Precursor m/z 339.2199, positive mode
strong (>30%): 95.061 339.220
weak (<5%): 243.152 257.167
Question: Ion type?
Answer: [M+H]+
Question: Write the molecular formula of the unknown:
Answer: C17H27FN4O2
Question: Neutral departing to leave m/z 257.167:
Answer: C4H6N2
Question: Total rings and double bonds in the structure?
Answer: 6
Question: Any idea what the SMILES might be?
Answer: CCOC1CC(C(=O)NCC2CC(F)CN2Cc2cnn(C)c2)C1
Question: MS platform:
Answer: Bruker timsTOF Pro 2
Question: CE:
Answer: 20/40/60 eV combined
Question: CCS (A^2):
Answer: 180.6
